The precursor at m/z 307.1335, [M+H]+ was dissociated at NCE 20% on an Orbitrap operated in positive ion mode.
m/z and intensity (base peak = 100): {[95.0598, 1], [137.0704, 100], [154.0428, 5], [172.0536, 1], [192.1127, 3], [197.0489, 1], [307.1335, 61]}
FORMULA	C13H18N6OS
GROUPS	amide, pyrazole
NAME	1,3,5-trimethyl-N-[1-(5-methyl-1,3,4-thiadiazol-2-yl)azetidin-3-yl]-1H-pyrazole-4-carboxamide
SMILES	Cc1nnc(N2CC(NC(=O)c3c(C)nn(C)c3C)C2)s1
